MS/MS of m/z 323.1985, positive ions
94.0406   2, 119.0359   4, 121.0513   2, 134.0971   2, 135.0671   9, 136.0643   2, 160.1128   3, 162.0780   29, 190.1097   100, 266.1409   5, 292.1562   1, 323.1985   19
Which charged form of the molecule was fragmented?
[M+H]+
Formula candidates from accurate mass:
C20H25F3 (+1.2 ppm), C15H23FN6O (-1.6 ppm), C18H22N6 (+2.0 ppm), C14H27FN2O5 (+2.6 ppm), C14H30N2O4S (-4.4 ppm); 25 CHNOPSFCl formulas within 10 ppm
Based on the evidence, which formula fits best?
C18H22N6
Parent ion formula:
C18H23N6+
List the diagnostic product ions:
136.0643 = protonated adenine
Compound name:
9-ethyl-6-(4-methyl-2-phenylpiperazin-1-yl)-9H-purine
Identify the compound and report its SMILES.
CCn1cnc2c(N3CCN(C)CC3c3ccccc3)ncnc21
Instrument:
Bruker timsTOF Pro 2
CE:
stepped 20/40/60 eV
CCS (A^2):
176.1
